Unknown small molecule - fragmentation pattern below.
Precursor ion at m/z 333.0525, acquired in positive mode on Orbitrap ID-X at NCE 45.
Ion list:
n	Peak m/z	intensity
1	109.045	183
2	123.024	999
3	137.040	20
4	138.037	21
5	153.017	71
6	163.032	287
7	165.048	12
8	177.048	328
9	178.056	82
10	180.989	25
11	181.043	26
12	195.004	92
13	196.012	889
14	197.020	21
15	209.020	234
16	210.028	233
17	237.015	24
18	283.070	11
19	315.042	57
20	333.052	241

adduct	[M+H]+
formula	C16H13FN2OS2
smiles	Cc1sc2ncnc(SCC(=O)c3ccccc3F)c2c1C
